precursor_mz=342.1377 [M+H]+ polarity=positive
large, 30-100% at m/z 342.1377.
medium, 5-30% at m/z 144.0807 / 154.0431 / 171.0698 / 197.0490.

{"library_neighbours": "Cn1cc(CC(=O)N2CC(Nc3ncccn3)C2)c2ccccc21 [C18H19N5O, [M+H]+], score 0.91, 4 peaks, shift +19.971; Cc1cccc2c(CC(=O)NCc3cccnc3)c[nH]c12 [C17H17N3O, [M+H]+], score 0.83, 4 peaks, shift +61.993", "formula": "C17H19N5OS", "groups": "amide; benzene ring; indole", "smiles": "Cc1nnc(N2CC(NC(=O)Cc3cn(C)c4ccccc34)C2)s1", "instrument": "Orbitrap ID-X", "collision_energy": "20% (normalized)"}
